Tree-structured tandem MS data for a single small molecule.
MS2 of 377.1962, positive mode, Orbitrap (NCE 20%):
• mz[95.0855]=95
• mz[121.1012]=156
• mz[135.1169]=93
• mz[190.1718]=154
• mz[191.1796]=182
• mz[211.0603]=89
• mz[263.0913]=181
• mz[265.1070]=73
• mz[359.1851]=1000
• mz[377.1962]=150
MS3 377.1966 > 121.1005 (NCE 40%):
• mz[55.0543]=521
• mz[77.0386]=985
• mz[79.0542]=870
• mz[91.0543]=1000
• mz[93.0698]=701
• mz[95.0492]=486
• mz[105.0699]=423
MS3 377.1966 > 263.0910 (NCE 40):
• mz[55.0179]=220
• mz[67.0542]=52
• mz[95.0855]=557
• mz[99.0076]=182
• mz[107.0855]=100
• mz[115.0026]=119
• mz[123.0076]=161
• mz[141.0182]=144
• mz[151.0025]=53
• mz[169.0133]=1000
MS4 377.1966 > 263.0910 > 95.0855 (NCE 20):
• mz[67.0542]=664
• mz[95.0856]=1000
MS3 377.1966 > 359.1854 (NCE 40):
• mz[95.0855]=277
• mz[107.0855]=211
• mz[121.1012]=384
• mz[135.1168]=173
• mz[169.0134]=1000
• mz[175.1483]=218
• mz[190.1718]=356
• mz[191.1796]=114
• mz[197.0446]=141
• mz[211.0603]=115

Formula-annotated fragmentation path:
C21H29O6+ -(C12H16O6)-> C9H13+
C21H29O6+ -(C7H14O)-> C14H15O5+ -(C7H4O5)-> C7H11+
C21H29O6+ -(H2O)-> C21H27O5+
- Which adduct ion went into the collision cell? [M+H]+
- Identify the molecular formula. C21H28O6
- Which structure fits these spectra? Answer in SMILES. CC12CCC3C(C)(C)C(O)CCC3(C)C1Cc1c(oc(C(=O)O)cc1=O)O2
